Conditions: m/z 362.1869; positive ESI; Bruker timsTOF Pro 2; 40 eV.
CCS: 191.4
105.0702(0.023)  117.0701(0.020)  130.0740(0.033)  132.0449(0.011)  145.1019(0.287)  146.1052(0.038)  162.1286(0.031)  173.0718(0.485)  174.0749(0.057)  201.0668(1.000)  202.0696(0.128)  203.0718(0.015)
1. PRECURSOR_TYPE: [M+H]+
2. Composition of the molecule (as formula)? C22H23N3O2
3. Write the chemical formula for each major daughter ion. 201.0668 C11H9N2O2+, 173.0718 C10H9N2O+, 162.1286 C11H16N+, 145.1019 C11H13+
4. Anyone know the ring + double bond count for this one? 13
5. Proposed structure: Cc1ccc(C2CCCN2C(=O)CCc2nc3ccccc3c(=O)[nH]2)cc1
